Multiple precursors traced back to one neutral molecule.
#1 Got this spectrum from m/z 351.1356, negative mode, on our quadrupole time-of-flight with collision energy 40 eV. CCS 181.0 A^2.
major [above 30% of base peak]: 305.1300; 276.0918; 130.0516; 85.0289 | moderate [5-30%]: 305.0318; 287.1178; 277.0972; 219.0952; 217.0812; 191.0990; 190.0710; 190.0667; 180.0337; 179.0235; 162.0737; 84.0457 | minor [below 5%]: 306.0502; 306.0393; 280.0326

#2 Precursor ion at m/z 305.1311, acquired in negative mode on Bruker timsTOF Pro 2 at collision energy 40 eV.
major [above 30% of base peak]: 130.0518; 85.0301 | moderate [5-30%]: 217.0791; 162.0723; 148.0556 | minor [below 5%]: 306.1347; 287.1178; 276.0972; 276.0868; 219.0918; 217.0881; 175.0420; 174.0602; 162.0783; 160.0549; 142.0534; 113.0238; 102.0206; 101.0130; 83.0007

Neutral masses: 306.1374 from 351.1356 as [M+HCOO]-, 306.1384 from 305.1311 as [M-H]-.
FORMULA	C16H19FN2O3
FRAGMENTS	from the [M+HCOO]- precursor, 305.1300 C16H18FN2O3-, 276.0918 C14H13FN2O3-, 162.0737 C10H9FN-, 130.0516 C5H8NO3-, 85.0289 C4H5O2-
SMILES	Cn1cc(CCNC(=O)C2(O)CCOC2)c2ccc(F)cc21
